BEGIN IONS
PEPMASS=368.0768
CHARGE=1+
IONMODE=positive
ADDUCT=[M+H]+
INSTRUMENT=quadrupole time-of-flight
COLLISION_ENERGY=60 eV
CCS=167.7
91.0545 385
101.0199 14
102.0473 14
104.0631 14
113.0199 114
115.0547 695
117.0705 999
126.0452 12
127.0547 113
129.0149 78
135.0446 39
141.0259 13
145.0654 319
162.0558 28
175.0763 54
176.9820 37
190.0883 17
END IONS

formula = C17H15F2NO4S
smiles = O=S(=O)(c1ccc(F)cc1F)N1CCCC1c1ccc2c(c1)OCO2
